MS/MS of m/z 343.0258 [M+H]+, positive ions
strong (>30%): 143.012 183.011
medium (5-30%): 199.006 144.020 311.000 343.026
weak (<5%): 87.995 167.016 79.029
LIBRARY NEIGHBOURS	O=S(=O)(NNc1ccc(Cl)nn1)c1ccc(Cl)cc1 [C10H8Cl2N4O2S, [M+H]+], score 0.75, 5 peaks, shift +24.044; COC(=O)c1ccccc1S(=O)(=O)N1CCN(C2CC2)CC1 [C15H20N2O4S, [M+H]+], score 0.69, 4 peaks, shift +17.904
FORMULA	C12H11ClN4O4S
FRAGMENTS	311.000 C11H8ClN4O3S+; 183.011 C8H7O3S+; 143.012 C4H4ClN4+
SMILES	COC(=O)c1ccccc1S(=O)(=O)NNc1ccc(Cl)nn1
INSTRUMENT	Orbitrap ID-X
COLLISION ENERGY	NCE 20%
